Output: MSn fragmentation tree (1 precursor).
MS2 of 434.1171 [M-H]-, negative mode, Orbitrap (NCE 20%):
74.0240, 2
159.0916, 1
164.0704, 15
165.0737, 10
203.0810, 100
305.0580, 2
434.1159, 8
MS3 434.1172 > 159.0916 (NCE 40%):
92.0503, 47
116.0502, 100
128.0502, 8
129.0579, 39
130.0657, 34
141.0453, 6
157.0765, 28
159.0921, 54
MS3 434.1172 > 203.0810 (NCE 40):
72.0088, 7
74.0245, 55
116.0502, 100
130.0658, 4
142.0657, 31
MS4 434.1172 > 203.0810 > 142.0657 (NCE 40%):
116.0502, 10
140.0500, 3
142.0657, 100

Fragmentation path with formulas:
C23H20N3O4S- -(C13H9NO4S)-> C10H11N2-
C23H20N3O4S- -(C12H9NO2S)-> C11H11N2O2- -(CH3NO2)-> C10H8N-
{"formula": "C23H21N3O4S", "smiles": "COc1ccc(-c2nc(CC(=O)NC(Cc3c[nH]c4ccccc34)C(=O)O)cs2)cc1"}
